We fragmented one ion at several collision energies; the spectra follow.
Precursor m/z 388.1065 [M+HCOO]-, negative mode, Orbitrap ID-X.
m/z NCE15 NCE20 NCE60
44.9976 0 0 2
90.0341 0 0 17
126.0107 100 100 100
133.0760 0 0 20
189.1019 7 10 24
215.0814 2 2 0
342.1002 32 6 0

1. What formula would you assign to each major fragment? 342.1002 C18H17ClN3O2-
2. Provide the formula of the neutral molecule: C18H18ClN3O2
3. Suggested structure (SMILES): O=C(Nc1cccc(N2CCCCC2=O)c1)Nc1ccccc1Cl
